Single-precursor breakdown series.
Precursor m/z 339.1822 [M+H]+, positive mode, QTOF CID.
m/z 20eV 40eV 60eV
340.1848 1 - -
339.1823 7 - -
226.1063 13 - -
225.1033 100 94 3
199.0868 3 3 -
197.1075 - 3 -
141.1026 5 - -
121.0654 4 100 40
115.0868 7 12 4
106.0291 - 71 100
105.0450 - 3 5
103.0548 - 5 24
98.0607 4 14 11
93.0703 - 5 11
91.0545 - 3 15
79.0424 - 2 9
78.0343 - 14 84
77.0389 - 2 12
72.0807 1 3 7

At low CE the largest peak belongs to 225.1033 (C14H13N2O+); by high CE, 106.0291 (C6H4NO+) is largest.
Formula: C19H22N4O2
Smiles: CC(NC(=O)N1CCCC1)c1ccc(NC(=O)c2ccncc2)cc1
Name: N-(4-{1-[(pyrrolidine-1-carbonyl)amino]ethyl}phenyl)pyridine-4-carboxamide
